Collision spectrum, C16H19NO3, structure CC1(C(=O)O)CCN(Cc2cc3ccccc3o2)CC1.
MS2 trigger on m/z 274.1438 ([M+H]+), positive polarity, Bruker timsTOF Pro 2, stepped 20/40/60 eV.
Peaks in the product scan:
**ABUNDANT** 131.0496 [C9H7O+]
**LESS ABUNDANT** 77.0390 [C6H5+],103.0546 [C8H7+],274.1443 [C16H20NO3+]
